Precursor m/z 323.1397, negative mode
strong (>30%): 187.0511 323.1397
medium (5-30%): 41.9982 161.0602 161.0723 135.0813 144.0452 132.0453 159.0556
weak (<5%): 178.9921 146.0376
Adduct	[M-H]-
Neutral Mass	324.1474
Formula	C19H20N2O3
Smiles	COc1cc(CC(=O)Nc2cccc3c2CCNC3=O)ccc1C
Name	2-(3-methoxy-4-methylphenyl)-N-(1-oxo-1,2,3,4-tetrahydroisoquinolin-5-yl)acetamide
Instrument	Orbitrap ID-X
Collision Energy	merged NCE 20/30/60
